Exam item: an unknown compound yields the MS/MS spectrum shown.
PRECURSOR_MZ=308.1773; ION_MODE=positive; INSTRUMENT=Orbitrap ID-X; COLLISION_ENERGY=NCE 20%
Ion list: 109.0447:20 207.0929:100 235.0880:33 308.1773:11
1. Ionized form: [M+H]+
2. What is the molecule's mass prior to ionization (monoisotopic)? 307.1696
3. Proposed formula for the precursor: C16H23FN3O2+
4. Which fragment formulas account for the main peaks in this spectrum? 235.0880 C12H12FN2O2+, 207.0929 C11H12FN2O+, 109.0447 C7H6F+
5. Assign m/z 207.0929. C11H12FN2O+
6. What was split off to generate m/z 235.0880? C4H11N
7. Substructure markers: 109.0447 = fluorobenzyl
8. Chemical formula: C16H22FN3O2
9. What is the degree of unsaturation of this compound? 7
10. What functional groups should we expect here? amide; urea; benzene ring; aryl fluoride
11. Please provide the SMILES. CC(C)CNC(=O)CN1CCN(Cc2ccc(F)cc2)C1=O
12. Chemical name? 2-{3-[(4-FLUOROPHENYL)METHYL]-2-OXOIMIDAZOLIDIN-1-YL}-N-(2-METHYLPROPYL)ACETAMIDE
